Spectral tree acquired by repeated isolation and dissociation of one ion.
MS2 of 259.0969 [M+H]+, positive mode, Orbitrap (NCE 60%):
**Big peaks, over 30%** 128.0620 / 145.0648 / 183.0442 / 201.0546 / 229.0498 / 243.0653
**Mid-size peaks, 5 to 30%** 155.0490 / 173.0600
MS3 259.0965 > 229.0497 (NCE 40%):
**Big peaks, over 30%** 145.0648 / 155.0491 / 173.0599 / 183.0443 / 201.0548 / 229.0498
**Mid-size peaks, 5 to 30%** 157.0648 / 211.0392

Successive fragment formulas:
C15H15O4+ -(C2H6)-> C13H9O4+
1. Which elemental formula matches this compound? C15H14O4
2. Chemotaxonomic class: Pyranocoumarins
3. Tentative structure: COc1c2c(cc3ccc(=O)oc13)C=CC(C)(C)O2
4. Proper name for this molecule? Luvangetin
5. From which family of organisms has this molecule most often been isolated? Rutaceae
